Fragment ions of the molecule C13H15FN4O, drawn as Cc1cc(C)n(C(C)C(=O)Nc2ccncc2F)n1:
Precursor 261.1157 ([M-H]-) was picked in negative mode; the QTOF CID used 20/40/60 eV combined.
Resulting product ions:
| m/z | rel. int. | ion |
|---|---|---|
| 261.115 | 71 | C13H14FN4O- |
| 241.108 | 100 | C13H13N4O- |
| 211.087 | 2 |  |
| 165.049 | 3 |  |
| 149.069 | 2 |  |
| 147.056 | 5 | C8H7N2O- |
| 146.047 | 9 | C8H6N2O- |
| 146.043 | 3 |  |
| 141.049 | 2 |  |
| 133.042 | 7 |  |
| 121.076 | 7 | C7H9N2- |
| 120.044 | 2 | C7H6NO- |
| 119.025 | 17 | C6H3N2O- |
| 111.036 | 12 | C5H4FN2- |
| 108.030 | 2 |  |
| 95.061 | 27 | C5H7N2- |
| 91.030 | 2 | C5H3N2- |
CCS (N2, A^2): 161.9
